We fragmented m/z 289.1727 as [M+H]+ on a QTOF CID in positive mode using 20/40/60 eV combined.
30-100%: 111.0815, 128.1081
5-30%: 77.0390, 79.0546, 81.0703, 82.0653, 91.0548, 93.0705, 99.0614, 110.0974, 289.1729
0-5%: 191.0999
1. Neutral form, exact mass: 288.1649
2. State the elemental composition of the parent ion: C14H23F2N2O2+
3. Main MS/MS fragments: 128.1081 C7H14NO+; 111.0815 C7H11O+; 110.0974 C7H12N+; 99.0614 C6H8F+; 82.0653 C5H8N+; 81.0703 C6H9+; 79.0546 C6H7+; 77.0390 C6H5+
4. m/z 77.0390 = C6H5+
5. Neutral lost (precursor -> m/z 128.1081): C7H9F2NO
6. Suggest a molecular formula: C14H22F2N2O2
7. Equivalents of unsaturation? 4
8. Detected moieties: urea
9. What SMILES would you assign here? O=C(NC1CCC(F)(F)CC1)NC1CC12CCOCC2
10. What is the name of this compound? 1-(4,4-difluorocyclohexyl)-3-{6-oxaspiro[2.5]octan-1-yl}urea
